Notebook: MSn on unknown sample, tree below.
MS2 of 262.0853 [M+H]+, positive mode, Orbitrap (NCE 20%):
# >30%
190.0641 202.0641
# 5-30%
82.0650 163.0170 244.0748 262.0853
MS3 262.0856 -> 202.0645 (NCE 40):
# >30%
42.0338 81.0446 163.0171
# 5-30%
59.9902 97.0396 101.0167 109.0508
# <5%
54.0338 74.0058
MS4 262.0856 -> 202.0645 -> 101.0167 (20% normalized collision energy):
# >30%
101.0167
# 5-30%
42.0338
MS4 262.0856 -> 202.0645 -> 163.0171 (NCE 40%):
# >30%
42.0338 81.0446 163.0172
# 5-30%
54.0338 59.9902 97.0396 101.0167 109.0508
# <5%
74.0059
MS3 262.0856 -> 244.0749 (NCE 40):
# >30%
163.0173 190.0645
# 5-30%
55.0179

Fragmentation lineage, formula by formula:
C9H16N3O4S+ -(C2H4O2)-> C7H12N3O2S+ -(C4H7NO2)-> C3H5N2S+
C9H16N3O4S+ -(H2O)-> C9H14N3O3S+
1. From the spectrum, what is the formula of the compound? C9H15N3O4S
2. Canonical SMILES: S(=O)(=O)(c1cn(C)cn1)N(CC)CCC(=O)O
